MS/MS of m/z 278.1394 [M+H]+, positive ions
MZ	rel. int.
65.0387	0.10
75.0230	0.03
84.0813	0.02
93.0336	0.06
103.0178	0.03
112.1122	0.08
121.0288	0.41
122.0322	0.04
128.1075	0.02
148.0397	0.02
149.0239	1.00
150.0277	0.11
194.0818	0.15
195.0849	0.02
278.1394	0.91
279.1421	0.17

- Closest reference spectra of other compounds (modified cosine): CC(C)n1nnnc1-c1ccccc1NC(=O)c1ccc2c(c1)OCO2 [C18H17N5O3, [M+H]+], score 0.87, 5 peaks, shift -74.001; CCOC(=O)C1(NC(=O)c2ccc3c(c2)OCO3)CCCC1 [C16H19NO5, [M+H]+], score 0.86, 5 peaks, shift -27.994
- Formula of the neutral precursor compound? C15H19NO4
- What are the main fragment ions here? 194.0818 C10H12NO3+, 149.0239 C8H5O3+, 121.0288 C7H5O2+, 112.1122 C7H14N+, 93.0336 C6H5O+, 65.0387 C5H5+
- Give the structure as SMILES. O=C(c1cccc(C(=O)O)c1)N(CC)CC1CCCO1
- Which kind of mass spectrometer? Bruker timsTOF Pro 2
- Which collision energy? stepped 20/40/60 eV
- CCS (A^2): 164.1
